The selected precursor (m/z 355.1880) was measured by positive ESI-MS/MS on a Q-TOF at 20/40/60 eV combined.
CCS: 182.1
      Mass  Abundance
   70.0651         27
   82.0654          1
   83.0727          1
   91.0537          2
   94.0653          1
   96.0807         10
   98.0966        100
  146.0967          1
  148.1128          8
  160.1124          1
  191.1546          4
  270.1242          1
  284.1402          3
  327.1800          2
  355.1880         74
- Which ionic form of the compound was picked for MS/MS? [M+H]+
- Which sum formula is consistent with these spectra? C18H22N6O2
- Fragment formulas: 98.0966 C6H12N+; 96.0807 C6H10N+; 70.0651 C4H8N+
- Proper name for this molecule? 6-[3-(furan-2-yl)-1,2,4-oxadiazol-5-yl]-1-(1-methylpiperidin-4-yl)-4,5,6,7-tetrahydro-1H-1,2,3-benzotriazole
- What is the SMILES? C1c2c(nnn2C2CCN(C)CC2)CCC1c1nc(-c2ccco2)no1
